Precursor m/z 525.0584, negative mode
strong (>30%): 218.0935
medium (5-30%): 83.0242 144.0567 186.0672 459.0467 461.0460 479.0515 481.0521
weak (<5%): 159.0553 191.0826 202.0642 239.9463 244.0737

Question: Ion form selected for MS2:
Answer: [M+HCOO]-
Question: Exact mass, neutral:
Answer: 480.0609
Question: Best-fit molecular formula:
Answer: C20H19BrF2N4O3
Question: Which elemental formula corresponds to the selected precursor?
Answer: C21H20BrF2N4O5-
Question: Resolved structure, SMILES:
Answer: COc1ccccc1C(NC(=O)NC(c1ccc(Br)cc1)C(F)F)c1noc(C)n1
Question: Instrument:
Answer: Bruker timsTOF Pro 2
Question: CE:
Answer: 20 eV
Question: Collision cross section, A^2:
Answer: 213.5
